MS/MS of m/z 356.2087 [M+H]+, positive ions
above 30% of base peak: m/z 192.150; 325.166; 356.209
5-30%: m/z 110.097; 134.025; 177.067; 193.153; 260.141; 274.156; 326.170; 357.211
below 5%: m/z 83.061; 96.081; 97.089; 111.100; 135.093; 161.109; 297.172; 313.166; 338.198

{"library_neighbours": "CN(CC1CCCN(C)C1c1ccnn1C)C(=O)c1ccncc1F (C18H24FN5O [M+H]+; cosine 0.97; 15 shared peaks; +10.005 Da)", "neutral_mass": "355.2008", "formula": "C19H25N5O2", "neutral_losses": "CH5N (methylamine) to 325.166", "rdbe": "10", "groups": "amide; tertiary amine; nitrile; piperidine; furan; pyrazole", "smiles": "c1cnn(C)c1C1C(CN(C)C(=O)c2cc(C#N)oc2C)CCCN1C", "instrument": "Bruker timsTOF Pro 2", "collision_energy": "20 eV", "ccs": "191.4"}
